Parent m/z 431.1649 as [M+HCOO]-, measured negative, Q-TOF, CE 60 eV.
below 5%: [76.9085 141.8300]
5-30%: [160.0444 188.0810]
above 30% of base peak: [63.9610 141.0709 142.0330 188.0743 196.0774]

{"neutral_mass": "386.1664", "formula": "C21H26N2O3S", "fragments": "196.0774 C13H10NO-; 188.0743 C8H14NO2S-; 160.0444 C6H10NO2S-; 142.0330 C6H8NOS-; 141.0709 C11H9-; 63.9610 O2S-", "smiles": "c12ccccc1c(C)ccc2CNC(=O)N1CCCC2(CCS(=O)(=O)C2)C1"}
